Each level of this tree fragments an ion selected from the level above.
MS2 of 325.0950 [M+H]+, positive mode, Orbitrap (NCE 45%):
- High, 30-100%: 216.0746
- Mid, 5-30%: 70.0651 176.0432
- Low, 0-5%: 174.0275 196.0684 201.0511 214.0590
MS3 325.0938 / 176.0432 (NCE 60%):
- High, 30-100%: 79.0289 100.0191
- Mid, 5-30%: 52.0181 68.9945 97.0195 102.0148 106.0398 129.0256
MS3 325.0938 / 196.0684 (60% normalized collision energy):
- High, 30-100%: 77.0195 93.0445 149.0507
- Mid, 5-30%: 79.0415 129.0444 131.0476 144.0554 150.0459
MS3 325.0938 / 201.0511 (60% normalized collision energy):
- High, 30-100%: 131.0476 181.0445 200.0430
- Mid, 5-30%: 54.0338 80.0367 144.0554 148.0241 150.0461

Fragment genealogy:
C11H16F3N4O2S+, minus C5H11NO2S gives C6H5F3N3+
C11H16F3N4O2S+, minus C2H8FNO2S gives C9H8F2N3+
Which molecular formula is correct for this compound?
C11H15F3N4O2S
Inferred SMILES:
S(C)(=O)(=O)N(C)C1CCN(c2nccc(C(F)(F)F)n2)C1
